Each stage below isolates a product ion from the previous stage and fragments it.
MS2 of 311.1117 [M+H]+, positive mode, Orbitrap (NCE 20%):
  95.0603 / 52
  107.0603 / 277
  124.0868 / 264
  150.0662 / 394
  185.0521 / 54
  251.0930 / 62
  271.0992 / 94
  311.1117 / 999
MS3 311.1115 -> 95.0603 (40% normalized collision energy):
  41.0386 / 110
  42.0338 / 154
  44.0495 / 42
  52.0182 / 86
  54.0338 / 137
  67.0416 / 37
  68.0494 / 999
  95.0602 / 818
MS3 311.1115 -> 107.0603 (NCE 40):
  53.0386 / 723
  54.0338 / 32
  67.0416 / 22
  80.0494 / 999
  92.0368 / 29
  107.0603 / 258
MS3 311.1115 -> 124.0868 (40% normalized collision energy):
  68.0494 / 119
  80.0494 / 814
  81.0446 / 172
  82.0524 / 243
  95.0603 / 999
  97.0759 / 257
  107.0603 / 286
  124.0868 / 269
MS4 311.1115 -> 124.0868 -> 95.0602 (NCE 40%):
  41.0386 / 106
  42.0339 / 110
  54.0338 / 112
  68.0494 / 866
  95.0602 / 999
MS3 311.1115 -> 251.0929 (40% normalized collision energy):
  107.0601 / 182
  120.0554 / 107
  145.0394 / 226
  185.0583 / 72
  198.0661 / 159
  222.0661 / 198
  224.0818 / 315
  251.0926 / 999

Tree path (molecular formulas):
C14H14F3N4O+ -(C9H7F3N2O)-> C5H7N2+
C14H14F3N4O+ -(C8H7F3N2O)-> C6H7N2+
C14H14F3N4O+ -(C8H4F3NO)-> C6H10N3+ -(CH3N)-> C5H7N2+
C14H14F3N4O+ -(F3H3)-> C14H11N4O+
{"formula": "C14H13F3N4O", "smiles": "O=C(Nc1ccccc1C(F)(F)F)N1CCc2nc[nH]c2C1", "name": "N-[2-(TRIFLUOROMETHYL)PHENYL]-1H,4H,5H,6H,7H-IMIDAZO[4,5-C]PYRIDINE-5-CARBOXAMIDE"}
